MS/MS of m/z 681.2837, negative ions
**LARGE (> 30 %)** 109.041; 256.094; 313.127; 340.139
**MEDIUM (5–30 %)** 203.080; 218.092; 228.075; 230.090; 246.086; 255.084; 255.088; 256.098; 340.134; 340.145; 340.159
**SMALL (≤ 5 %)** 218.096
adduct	[2M-H]-
neutral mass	341.1463
formula	C15H18F3N5O
smiles	FC(F)(F)c1cc(C2CCCN(Cc3nnc(C4CC4)o3)C2)n[nH]1
name	1-[(5-cyclopropyl-1,3,4-oxadiazol-2-yl)methyl]-3-[5-(trifluoromethyl)-1H-pyrazol-3-yl]piperidine
instrument	Bruker timsTOF Pro 2
collision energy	60 eV
ccs	243.7
